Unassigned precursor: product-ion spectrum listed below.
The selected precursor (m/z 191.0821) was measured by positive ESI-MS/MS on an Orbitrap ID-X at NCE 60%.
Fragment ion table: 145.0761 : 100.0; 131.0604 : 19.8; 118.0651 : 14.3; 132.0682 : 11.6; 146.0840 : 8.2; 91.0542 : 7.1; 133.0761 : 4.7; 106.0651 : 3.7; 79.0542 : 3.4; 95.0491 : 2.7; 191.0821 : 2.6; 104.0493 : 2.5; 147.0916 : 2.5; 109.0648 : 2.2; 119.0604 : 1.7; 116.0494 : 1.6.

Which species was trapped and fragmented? [M+H]+. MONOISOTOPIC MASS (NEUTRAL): 190.0742. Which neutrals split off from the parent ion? CH2O2 (formic acid (or H2O + CO)) to 145.0761, C2H4O2 (acetic acid) to 131.0604. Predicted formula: C10H10N2O2. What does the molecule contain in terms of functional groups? carboxylic acid; benzene ring; imidazole. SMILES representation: Cc1ccc2ncn(CC(=O)O)c2c1.
